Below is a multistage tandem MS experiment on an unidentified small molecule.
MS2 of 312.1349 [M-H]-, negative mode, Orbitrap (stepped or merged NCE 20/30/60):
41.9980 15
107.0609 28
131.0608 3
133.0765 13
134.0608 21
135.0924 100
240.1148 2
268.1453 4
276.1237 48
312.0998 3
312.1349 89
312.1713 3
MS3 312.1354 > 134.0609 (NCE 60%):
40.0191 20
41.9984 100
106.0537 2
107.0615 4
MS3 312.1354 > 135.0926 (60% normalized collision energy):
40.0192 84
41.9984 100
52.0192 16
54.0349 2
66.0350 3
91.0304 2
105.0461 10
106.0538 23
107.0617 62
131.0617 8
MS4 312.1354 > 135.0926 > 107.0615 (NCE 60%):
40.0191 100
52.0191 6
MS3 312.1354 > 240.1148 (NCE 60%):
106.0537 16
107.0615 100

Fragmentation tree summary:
C17H18N3O3- -(C9H10N2O2)-> C8H8NO-
C17H18N3O3- -(C9H7NO3)-> C8H11N2- -(C2H4)-> C6H7N2-
C17H18N3O3- -(C3H4O2)-> C14H14N3O-
Deduce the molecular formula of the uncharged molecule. C17H19N3O3
Structure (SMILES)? O=C(Cc1cn2c(n1)CCCC2)NCc1ccc(C(=O)O)cc1
Which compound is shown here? 4-[(2-{5H,6H,7H,8H-imidazo[1,2-a]pyridin-2-yl}acetamido)methyl]benzoic acid
